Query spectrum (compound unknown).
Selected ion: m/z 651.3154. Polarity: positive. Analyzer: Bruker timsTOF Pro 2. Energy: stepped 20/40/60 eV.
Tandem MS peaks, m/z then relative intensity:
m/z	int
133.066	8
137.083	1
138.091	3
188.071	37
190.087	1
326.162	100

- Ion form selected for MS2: [2M+H]+
- Determine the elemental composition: C17H19N5O2
- Proposed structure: COc1ccc(-c2cnc(CN3CCn4c(C)nnc4C3)o2)cc1
- Which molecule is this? 5-(4-methoxyphenyl)-2-({3-methyl-5H,6H,7H,8H-[1,2,4]triazolo[4,3-a]pyrazin-7-yl}methyl)-1,3-oxazole
